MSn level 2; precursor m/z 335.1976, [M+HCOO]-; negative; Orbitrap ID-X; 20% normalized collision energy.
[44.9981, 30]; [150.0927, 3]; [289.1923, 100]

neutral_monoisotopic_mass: 290.1994
Candidate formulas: C17H26N2O2 (-0.1 ppm), C10H26N8S (-2.5 ppm), C12H27ClN6 (+2.8 ppm), C14H27FN2O3 (-4.0 ppm)
Which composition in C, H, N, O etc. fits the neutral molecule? C17H26N2O2
Top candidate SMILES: CC(c1cccc(O)c1)N(C)C(=O)NC1CCCCCC1
